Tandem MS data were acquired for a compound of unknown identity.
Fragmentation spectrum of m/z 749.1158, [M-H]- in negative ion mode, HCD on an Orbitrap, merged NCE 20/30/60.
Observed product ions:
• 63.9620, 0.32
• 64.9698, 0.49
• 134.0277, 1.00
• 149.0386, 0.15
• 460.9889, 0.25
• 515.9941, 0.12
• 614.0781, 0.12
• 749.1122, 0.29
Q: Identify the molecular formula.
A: C33H31Cl2F3N6O3S2
Q: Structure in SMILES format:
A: C(#Cc1ccc(-c2c(CNS(=O)(=O)N3CCCC3)c(C(=O)NN3CCCCC3)nn2-c2ccc(Cl)cc2Cl)s1)c1ccc(C(F)(F)F)cc1
Q: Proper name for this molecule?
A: CB1-IN-1
